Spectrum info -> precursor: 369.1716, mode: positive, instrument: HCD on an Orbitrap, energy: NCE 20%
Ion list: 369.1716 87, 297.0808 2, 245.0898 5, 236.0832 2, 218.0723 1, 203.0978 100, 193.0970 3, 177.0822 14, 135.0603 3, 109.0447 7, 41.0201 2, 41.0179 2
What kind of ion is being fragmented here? [M+H]+. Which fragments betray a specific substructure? 109.0447 = fluorobenzyl. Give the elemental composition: C20H21FN4O2. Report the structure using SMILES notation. Cc1c(C(C)NC(=O)c2onc3c2CCCC3)cnn1-c1ccc(F)cc1.
